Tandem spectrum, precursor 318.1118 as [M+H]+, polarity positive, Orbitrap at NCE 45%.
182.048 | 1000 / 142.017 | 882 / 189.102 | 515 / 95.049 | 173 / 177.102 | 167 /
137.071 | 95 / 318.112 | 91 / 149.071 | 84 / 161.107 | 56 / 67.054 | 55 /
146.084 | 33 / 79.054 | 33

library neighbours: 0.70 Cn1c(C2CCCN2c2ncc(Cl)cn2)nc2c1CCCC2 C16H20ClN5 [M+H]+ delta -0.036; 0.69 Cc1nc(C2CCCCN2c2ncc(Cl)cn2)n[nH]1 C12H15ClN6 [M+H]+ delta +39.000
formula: C15H16ClN5O
rdbe: 10
smiles: O=c1ccc(C2CC2)nn1CC1CN(c2ncc(Cl)cn2)C1
name: 2-{[1-(5-chloropyrimidin-2-yl)azetidin-3-yl]methyl}-6-cyclopropyl-2,3-dihydropyridazin-3-one
